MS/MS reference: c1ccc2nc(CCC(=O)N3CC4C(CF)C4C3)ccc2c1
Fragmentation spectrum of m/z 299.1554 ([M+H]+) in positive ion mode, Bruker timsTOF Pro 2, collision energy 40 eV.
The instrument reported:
peak_mz intensity Annotation
184.0762 100.0 C12H10NO+
156.0813 96.6 C11H10N+
128.0501 11.7 C6H7FNO+
142.0656 6.7 C10H8N+
